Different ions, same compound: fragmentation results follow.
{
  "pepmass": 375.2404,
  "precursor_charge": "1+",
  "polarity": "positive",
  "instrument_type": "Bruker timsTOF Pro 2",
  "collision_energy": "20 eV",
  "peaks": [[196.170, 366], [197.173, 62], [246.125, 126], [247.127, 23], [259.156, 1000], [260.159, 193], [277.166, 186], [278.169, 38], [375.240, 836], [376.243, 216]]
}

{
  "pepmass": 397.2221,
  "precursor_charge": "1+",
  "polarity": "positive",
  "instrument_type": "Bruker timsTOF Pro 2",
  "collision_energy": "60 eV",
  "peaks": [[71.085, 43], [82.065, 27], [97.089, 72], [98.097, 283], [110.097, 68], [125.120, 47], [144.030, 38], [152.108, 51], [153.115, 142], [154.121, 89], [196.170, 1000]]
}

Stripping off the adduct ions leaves 374.2331 from 375.2404 as [M+H]+, 374.2329 from 397.2221 as [M+Na]+.
FORMULA	C20H30N4O3
FRAGMENTS	from the [M+H]+ precursor, 277.166 C14H21N4O2+; 259.156 C14H19N4O+; 246.125 C13H16N3O2+; 196.170 C12H22NO+
SMILES	CC(C)C(C)C(=O)N1CCCCC1CN(C)C(=O)c1cccc(C(N)=O)n1
